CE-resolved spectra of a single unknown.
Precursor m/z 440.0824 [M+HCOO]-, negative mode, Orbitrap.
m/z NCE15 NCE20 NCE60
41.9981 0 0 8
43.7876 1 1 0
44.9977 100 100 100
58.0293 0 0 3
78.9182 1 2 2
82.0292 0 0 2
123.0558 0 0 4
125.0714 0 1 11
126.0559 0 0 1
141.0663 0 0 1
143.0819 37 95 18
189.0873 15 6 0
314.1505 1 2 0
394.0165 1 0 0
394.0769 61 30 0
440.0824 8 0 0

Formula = C17H22BrN3O3
Smiles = NC(=O)CC1CN(C(=O)NCC2(c3cccc(Br)c3)CC2)CC1O
